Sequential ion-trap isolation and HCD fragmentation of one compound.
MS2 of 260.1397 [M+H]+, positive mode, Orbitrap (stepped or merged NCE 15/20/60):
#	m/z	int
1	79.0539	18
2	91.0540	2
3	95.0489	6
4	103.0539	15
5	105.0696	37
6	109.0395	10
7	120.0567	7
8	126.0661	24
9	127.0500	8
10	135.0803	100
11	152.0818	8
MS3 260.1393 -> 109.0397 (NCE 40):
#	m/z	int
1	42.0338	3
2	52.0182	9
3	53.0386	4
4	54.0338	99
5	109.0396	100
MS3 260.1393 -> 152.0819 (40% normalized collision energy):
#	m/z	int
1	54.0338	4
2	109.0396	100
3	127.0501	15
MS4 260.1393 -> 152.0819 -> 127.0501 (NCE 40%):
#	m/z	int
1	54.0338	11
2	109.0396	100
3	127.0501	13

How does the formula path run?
C14H18N3O2+ -(C9H13NO)-> C5H5N2O+
C14H18N3O2+ -(C7H8O)-> C7H10N3O+
What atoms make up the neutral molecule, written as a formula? C14H17N3O2
Compound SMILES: COc1ccc(C(C)NC(=O)c2ccn(C)n2)cc1
